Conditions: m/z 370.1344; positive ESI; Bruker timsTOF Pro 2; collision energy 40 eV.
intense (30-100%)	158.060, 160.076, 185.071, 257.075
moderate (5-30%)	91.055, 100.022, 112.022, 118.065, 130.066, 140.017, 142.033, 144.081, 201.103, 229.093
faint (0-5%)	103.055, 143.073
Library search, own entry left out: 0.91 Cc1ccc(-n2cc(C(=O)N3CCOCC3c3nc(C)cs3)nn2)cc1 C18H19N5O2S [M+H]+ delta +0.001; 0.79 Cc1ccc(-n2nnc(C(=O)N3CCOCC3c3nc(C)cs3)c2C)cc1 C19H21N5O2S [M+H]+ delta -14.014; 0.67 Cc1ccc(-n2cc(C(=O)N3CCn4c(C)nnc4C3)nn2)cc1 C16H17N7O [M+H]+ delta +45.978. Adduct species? [M+H]+. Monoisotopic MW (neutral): 369.1259. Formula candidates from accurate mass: C12H24ClF4N3OS (+1.8 ppm), C18H19N5O2S (+3.2 ppm), C9H23Cl2F2N7O2 (+3.5 ppm), C9H20ClF4N7O2 (-8.6 ppm); 94 CHNOPSFCl formulas within 10 ppm. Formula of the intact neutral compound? C18H19N5O2S. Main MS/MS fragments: 142.033 C6H8NOS+; 140.017 C6H6NOS+; 112.022 C5H6NS+; 100.022 C4H6NS+; 91.055 C7H7+. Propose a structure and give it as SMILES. Cc1cccc(-n2cc(C(=O)N3CCOCC3c3nc(C)cs3)nn2)c1.
